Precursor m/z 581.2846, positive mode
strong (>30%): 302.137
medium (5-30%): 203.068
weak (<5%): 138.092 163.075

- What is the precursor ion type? [2M+Na]+
- Formula: C15H21NO4
- Give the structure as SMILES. CCCN(CC(=O)O)C(=O)c1cc(C)c(OC)c(C)c1
- MS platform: Bruker timsTOF Pro 2
- Which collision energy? stepped 20/40/60 eV
- Collision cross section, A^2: 242.7
